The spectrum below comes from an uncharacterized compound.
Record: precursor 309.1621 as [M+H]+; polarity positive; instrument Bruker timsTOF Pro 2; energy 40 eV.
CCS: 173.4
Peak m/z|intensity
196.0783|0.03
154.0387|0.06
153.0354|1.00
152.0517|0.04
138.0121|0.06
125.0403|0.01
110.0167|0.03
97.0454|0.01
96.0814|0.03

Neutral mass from [M+H]+: 309.1621 - 1.0073 = 308.1548 Da.
29 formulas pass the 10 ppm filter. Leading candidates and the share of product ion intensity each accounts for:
C13H22F2N2O4 +0.2 ppm, 97%
C16H21FN2O3 +3.9 ppm, 100%
C12H20N8S +5.4 ppm, 94%
Highest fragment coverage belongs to C16H21FN2O3, which deviates by +3.9 ppm and has RDBE 7.
Key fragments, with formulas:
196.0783 C10H11FNO2+, loss of C6H11NO
153.0354 C8H6FO2+, loss of C8H16N2O
152.0517 C8H7FNO+, loss of C8H15NO2
138.0121 C7H3FO2+, loss of C9H19N2O
96.0814 C6H10N+, loss of C10H12FNO3
Annotation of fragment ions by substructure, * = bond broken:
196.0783 *CCN(*)C(=O)c1c(F)cccc1OC
153.0354 *C(=O)c1c(F)cccc1OC
138.0121 *Oc1cccc(F)c1C(*)=O
96.0814 *C1CCN(C)CC1*
Identified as COc1cccc(F)c1C(=O)N1CCOC2CCN(C)CC21 (molecular formula C16H21FN2O3).
